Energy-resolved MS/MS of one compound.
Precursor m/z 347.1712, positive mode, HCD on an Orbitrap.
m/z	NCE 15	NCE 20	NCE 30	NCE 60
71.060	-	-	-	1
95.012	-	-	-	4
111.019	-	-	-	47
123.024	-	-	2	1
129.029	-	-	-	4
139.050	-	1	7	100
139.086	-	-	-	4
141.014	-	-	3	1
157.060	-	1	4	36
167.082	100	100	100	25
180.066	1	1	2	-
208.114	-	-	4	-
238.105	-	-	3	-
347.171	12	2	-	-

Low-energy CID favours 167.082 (C8H11N2O2+), whereas high-energy CID favours 139.050 (C6H7N2O2+).
What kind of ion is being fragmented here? [M+H]+. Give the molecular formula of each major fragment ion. 167.082 C8H11N2O2+, 139.050 C6H7N2O2+. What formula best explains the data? C17H22N4O4. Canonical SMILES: CCOc1nn(CC)cc1C(=O)N1CCN(C(=O)c2ccco2)CC1.
